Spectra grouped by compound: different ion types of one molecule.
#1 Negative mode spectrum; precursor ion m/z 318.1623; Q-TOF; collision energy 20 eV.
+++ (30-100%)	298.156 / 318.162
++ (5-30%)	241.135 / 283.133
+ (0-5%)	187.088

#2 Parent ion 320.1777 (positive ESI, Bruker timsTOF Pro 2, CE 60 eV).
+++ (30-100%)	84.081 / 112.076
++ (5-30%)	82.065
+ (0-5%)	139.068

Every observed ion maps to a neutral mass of 319.1696 from 318.1623 as [M-H]-, 319.1704 from 320.1777 as [M+H]+.
Candidate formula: C17H22FN3O2. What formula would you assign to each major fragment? from the [M+H]+ precursor, 112.076 C6H10NO+; 84.081 C5H10N+; 82.065 C5H8N+. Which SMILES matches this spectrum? N1(C)C(=O)CCCC1C(=O)Nc1c(F)cccc1N1CCCC1. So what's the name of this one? N-[2-fluoro-6-(pyrrolidin-1-yl)phenyl]-1-methyl-6-oxopiperidine-2-carboxamide.
